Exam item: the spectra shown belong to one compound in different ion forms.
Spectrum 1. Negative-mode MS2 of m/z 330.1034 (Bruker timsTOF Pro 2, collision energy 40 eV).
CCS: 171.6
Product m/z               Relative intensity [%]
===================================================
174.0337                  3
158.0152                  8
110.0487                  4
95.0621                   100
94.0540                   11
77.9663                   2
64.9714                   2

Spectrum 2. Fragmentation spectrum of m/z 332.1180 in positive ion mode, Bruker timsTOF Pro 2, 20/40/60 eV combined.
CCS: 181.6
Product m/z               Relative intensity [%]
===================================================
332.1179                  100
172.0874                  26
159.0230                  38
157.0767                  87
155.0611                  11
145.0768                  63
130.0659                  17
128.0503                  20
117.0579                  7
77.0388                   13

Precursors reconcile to 331.1107 from 330.1034 as [M-H]-; 331.1107 from 332.1180 as [M+H]+.
FORMULA: C15H17N5O2S
FRAGMENTS: from the [M-H]- precursor, 174.0337 C5H8N3O2S-, 95.0621 C5H7N2-, 94.0540 C5H6N2-
SMILES: Cc1n[nH]c(C)c1S(=O)(=O)NCc1cnn(-c2ccccc2)c1
